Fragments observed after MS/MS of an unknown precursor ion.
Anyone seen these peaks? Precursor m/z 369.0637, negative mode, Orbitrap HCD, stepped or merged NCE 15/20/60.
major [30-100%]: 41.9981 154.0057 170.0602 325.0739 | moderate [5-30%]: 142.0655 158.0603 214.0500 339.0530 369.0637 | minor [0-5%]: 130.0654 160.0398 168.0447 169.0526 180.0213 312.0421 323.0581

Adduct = [M-H]-
Formula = C19H15ClN2O4
Groups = carboxylic acid; amide; benzene ring; pyridine; aryl chloride
Name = rebamipide
Smiles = C(Cc1cc(=O)[nH]c2ccccc12)(NC(=O)c1ccc(Cl)cc1)C(=O)O
